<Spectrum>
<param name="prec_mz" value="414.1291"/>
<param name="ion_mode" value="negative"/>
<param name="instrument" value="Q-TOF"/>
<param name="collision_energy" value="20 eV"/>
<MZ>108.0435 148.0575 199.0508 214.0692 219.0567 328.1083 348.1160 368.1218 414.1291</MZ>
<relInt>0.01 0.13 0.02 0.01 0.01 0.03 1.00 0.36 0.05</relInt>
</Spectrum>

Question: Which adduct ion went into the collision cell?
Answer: [M+HCOO]-
Question: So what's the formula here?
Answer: C17H18F3N3O3
Question: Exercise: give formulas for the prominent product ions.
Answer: 368.1218 C17H17F3N3O3-, 348.1160 C17H16F2N3O3-, 148.0575 C6H8F2NO-
Question: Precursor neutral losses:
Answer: CH2O2 (formic acid from the adduct) to 368.1218
Question: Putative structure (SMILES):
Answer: O=C(NCc1coc(-c2ccccc2)n1)N1CC(CO)C(C(F)(F)F)C1
